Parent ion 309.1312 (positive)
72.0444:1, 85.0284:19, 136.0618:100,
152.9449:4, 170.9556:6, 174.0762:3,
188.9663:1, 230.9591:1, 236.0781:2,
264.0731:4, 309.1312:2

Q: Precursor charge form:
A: [M+H]+
Q: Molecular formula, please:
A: C12H16N6O4
Q: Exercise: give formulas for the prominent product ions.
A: 264.0731 C10H10N5O4+, 174.0762 C7H12NO4+, 136.0618 C5H6N5+, 85.0284 C4H5O2+
Q: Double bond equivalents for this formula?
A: 8
Q: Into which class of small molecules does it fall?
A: Nucleosides, nucleotides, and analogues > Purine nucleosides
Q: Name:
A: N-ETHYL-5'-CARBOXAMIDO ADENOSINE
Q: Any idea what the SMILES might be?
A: CCNC(=O)C1OC(n2cnc3c(N)ncnc32)C(O)C1O
Q: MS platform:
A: Orbitrap ID-X
Q: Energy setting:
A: NCE 30%
